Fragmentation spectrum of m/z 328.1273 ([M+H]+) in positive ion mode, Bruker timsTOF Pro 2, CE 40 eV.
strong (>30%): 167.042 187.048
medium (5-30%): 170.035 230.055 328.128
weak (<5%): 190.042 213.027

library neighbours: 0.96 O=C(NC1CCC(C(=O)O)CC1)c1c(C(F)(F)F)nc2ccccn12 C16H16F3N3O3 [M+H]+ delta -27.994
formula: C15H16F3N3O2
groups: amide; alcohol; pyridine; imidazole; trifluoromethyl
smiles: O=C(NC1CCC(O)CC1)c1c(C(F)(F)F)nc2ccccn12
name: N-[(1r,4r)-4-hydroxycyclohexyl]-2-(trifluoromethyl)imidazo[1,2-a]pyridine-3-carboxamide
